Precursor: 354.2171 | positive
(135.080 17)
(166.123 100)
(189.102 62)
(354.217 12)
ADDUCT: [M+H]+
FORMULA: C21H27N3O2
SMILES: c1ccc(C2(CNC(=O)N(C)Cc3cc(C)ccc3OC)CCC2)nc1
INSTRUMENT: Orbitrap ID-X
COLLISION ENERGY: 15% (normalized)
